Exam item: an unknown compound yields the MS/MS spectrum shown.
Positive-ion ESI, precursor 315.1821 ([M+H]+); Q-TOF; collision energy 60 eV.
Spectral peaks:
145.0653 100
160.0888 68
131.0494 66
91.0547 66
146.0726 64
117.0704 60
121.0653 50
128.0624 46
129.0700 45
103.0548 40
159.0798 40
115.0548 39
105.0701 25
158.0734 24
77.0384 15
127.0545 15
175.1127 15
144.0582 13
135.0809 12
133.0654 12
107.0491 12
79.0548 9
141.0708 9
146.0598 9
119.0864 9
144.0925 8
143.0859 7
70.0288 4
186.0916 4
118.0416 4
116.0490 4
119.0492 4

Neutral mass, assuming [M+H]+: 315.1821 - 1.0073 = 314.1748 Da.
Mass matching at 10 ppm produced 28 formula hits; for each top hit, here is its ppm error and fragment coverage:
C10H22N10S -0.4 ppm, 86%
C17H22N4O2 +1.7 ppm, 100%
C10H19FN10O +6.7 ppm, 98%
C15H21F3N4 +9.5 ppm, 86%
Result: C17H22N4O2 explains the most MS/MS signal at +1.7 ppm, RDBE 9.
So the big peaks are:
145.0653 C10H9O+, loss of C7H14N4O
131.0494 C9H7O+, loss of C8H16N4O
129.0700 C10H9+, loss of C7H14N4O2
128.0624 C10H8+, loss of C7H15N4O2
121.0653 C8H9O+, loss of C9H14N4O
117.0704 C9H9+, loss of C8H14N4O2
91.0547 C7H7+, loss of C10H16N4O2; benzyl/tropylium
Rough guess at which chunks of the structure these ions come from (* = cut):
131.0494 *c1cc(OC)ccc1C(*)C
121.0653 *Cc1cc(OC)ccc1*
Note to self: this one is COc1ccc2c(c1)CC(C)N(C(=O)CCn1ccnn1)C2C, C17H22N4O2.
